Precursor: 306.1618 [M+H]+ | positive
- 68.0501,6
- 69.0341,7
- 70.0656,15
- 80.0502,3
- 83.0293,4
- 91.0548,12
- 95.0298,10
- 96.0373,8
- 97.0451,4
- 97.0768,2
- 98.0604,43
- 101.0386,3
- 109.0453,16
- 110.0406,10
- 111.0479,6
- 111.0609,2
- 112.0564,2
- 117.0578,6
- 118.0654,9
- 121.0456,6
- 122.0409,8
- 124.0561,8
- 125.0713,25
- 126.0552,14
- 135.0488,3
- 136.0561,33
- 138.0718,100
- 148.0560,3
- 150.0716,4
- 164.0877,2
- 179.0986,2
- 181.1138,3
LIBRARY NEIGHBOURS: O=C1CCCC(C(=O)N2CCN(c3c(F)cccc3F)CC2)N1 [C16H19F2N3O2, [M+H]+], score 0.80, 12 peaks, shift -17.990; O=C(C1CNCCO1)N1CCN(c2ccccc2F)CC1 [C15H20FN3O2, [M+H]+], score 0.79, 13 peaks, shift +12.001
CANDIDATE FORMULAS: C16H20FN3O2 (+1.9 ppm), C11H23N5O3S (+7.7 ppm), C13H24FN3O2S (-9.2 ppm); 20 CHNOPSFCl formulas within 10 ppm
FORMULA: C16H20FN3O2
FRAGMENTS: 138.0718 C8H9FN+; 136.0561 C8H7FN+; 125.0713 C6H9N2O+; 109.0453 C7H6F+; 98.0604 C5H8NO+
RDBE: 8
SMILES: CN1CCC(C(=O)N2CCN(c3ccc(F)cc3)CC2)C1=O
INSTRUMENT: Bruker timsTOF Pro 2
COLLISION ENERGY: 60 eV
CCS: 167.2
